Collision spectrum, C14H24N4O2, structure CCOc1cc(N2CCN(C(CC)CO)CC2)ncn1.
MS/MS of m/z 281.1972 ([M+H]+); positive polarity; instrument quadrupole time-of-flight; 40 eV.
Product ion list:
Strong [above 30% of base peak]: 138.067 [C6H8N3O+], 164.083 [C8H10N3O+] | Medium [5-30%]: 111.056 [C5H7N2O+], 137.072 [C7H9N2O+], 166.098 [C8H12N3O+], 116.108 [C6H14NO+], 181.109 [C8H13N4O+], 110.072 [C5H8N3+], 109.077 [C6H9N2+] | Weak [below 5%]: 136.088 [C7H10N3+], 70.065 [C4H8N+], 192.114 [C10H14N3O+]
